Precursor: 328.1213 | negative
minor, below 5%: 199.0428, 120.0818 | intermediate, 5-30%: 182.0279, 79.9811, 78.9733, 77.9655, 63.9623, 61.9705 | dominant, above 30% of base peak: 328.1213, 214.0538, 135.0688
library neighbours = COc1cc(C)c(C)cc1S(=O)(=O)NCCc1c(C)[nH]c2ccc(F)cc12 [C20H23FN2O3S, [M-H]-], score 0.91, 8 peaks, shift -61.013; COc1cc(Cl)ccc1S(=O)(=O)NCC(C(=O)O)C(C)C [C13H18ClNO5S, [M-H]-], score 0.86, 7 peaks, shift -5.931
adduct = [M-H]-
neutral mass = 329.1297
formula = C15H23NO5S
fragments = 214.0538 C9H12NO3S-, 78.9733 HNO2S-, 77.9655 NO2S-
groups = alcohol; methoxy; sulfonamide; benzene ring
smiles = COc1cc(C)c(C)cc1S(=O)(=O)NCC1(O)CCOCC1
instrument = Orbitrap ID-X, MSn scans merged into one pseudo-MS2
collision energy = NCE 20/40/45/60 merged
